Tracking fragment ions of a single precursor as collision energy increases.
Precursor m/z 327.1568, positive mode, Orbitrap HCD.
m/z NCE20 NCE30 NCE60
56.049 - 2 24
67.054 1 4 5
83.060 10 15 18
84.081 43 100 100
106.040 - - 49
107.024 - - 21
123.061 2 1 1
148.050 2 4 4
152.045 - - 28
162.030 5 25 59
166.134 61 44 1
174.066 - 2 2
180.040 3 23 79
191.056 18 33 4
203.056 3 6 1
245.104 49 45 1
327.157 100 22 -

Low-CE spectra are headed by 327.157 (C16H19N6O2+); high-CE spectra are headed by 84.081 (C5H10N+).
1. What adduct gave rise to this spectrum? [M+H]+
2. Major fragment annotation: 245.104 C12H13N4O2+, 191.056 C8H7N4O2+, 166.134 C9H16N3+, 162.030 C7H4N3O2+, 106.040 C5H4N3+, 84.081 C5H10N+, 83.060 C4H7N2+, 56.049 C3H6N+
3. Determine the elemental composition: C16H18N6O2
4. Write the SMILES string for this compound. Cc1cnn(C2CCN(C(=O)c3ccnc4[nH]c(=O)[nH]c34)CC2)c1
